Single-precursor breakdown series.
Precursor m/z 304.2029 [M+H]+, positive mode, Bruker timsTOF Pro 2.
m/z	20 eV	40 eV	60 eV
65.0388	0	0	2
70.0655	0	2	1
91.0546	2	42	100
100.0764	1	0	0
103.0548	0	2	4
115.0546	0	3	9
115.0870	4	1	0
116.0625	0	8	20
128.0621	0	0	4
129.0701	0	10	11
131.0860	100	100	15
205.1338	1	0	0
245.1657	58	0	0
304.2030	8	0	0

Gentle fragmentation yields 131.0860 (C10H11+) as the main ion, while stronger fragmentation makes 91.0546 (C7H7+) the main ion.
{"fragments": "245.1657 C15H21N2O+, 131.0860 C10H11+, 129.0701 C10H9+, 116.0625 C9H8+, 91.0546 C7H7+", "formula": "C17H25N3O2", "smiles": "CC(C)(CC(N)=O)NCC(=O)NC(c1ccccc1)C1CC1"}
